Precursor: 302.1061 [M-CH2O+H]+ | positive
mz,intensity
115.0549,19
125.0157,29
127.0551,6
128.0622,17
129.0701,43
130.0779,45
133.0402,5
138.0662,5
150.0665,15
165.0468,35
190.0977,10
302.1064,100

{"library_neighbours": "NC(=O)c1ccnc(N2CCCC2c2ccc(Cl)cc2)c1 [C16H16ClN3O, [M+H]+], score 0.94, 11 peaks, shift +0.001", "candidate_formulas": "C17H18ClN3O2 (+1.9 ppm), C10H20F2N3O5P (-4.5 ppm), C12H24ClFNO4P (-6.5 ppm), C9H15FN9O2P (+7.1 ppm), C10H23ClFN5S2 (+8.0 ppm); 58 CHNOPSFCl formulas within 10 ppm", "formula": "C17H18ClN3O2", "precursor_ion": "C16H17ClN3O+", "groups": "amide; benzene ring; imidazole; aryl chloride", "smiles": "Cc1[nH]cnc1CNC(=O)C1CC12CCOc1ccc(Cl)cc12", "instrument": "Bruker timsTOF Pro 2", "collision_energy": "stepped 20/40/60 eV", "ccs": "171.9"}
